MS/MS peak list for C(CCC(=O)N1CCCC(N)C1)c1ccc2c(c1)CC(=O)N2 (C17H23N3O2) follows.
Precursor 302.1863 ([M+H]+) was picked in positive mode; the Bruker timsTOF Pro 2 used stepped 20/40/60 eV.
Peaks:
mz,intensity
84.0808,999
91.0546,35
101.1077,64
117.0580,27
118.0653,117
128.0620,22
129.0709,45
131.0730,20
132.0815,76
146.0609,336
146.0970,34
156.0814,111
160.0762,121
174.0921,57
184.0762,77
191.0640,24
202.0868,646
285.1603,351
302.1872,734
